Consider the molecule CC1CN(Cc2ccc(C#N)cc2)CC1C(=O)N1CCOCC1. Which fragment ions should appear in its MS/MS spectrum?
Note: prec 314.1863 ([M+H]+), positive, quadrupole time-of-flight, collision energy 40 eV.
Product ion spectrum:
+ 0-5% | 82.0662 [C5H8N+], 114.0556 [C5H8NO2+]
++ 5-30% | 83.0503 [C5H7O+], 88.0768 [C4H10NO+], 89.0393 [C7H5+], 199.1239 [C13H15N2+]
+++ 30-100% | 116.0502 [C8H6N+], 227.1188 [C14H15N2O+]
Collision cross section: 182.1
